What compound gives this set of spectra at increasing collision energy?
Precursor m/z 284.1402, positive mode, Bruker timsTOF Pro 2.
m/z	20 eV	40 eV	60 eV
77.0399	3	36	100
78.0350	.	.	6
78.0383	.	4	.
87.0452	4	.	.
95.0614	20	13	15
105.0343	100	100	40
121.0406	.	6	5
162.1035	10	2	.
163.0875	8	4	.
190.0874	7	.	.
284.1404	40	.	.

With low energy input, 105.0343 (C7H5O+) is the prominent product ion; with high energy input, 77.0399 (C6H5+) is.
1. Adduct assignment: [M+H]+
2. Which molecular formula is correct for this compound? C16H17N3O2
3. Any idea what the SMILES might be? O=C(CCCNC(=O)c1ccccc1)Nc1cccnc1
